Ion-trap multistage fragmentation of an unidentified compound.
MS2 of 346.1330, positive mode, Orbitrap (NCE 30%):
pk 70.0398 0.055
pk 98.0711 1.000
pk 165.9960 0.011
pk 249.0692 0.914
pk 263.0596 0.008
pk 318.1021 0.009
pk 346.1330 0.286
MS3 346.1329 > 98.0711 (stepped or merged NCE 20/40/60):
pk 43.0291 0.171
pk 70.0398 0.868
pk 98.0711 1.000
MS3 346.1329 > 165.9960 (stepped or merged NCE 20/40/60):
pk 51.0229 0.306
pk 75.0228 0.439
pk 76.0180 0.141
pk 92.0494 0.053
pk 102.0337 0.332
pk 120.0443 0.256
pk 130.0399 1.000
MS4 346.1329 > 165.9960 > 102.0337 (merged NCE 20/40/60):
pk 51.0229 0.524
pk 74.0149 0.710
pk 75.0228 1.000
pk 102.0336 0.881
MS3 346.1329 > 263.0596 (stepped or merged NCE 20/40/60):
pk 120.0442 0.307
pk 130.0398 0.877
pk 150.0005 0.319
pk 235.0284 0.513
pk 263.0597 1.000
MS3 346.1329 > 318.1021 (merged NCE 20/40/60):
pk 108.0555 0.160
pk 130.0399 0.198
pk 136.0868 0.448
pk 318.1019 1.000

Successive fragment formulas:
C16H20N5O2S+ -(C12H12N2O2S)-> C4H8N3+
C16H20N5O2S+ -(C9H16N4)-> C7H4NO2S+ -(O2S)-> C7H4N+
C16H20N5O2S+ -(C5H9N)-> C11H11N4O2S+
C16H20N5O2S+ -(C2H4)-> C14H16N5O2S+
{"adduct": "[M+H]+", "formula": "C16H19N5O2S", "smiles": "CCn1cnnc1C1CCCCN1S(=O)(=O)c1cccc(C#N)c1"}
